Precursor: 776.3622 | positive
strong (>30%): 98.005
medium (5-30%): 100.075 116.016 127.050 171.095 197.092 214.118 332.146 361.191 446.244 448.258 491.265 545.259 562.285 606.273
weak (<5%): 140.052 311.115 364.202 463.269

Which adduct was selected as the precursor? [M+H]+
Neutral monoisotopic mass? 775.3550
What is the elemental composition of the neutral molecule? C40H53N7O5S2
Loss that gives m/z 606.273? C8H14N2S
Give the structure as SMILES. CC(C)c1nc(CN(C)C(=O)NC(CCN2CCOCC2)C(=O)NC(CCC(Cc2ccccc2)NC(=O)OCc2cncs2)Cc2ccccc2)cs1
Compound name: Cobicistat
Instrument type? Orbitrap ID-X
Collision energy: NCE 30%
